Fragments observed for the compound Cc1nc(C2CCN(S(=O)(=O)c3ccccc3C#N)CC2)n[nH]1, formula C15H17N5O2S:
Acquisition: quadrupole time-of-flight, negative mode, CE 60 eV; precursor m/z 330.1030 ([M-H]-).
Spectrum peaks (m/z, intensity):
pk 181.006 0.06 [C7H5N2O2S-],
pk 136.088 0.23 [C7H10N3-],
pk 121.065 0.29,
pk 118.029 0.06,
pk 117.046 0.99 [C7H5N2-],
pk 108.056 0.13 [C5H6N3-],
pk 102.035 1.00 [C7H4N-],
pk 77.966 0.07 [NO2S-]
CCS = 173.2
